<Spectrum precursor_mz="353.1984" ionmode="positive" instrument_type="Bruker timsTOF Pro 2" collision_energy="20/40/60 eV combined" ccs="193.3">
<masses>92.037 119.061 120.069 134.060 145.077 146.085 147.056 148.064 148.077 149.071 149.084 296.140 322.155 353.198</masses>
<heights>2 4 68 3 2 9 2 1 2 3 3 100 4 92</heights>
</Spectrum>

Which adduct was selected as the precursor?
[M+H]+
Molecular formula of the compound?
C20H24N4O2
Give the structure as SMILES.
COc1ccc2c(c1)CCN2C(=O)c1ccnc(N2CCN(C)CC2)c1
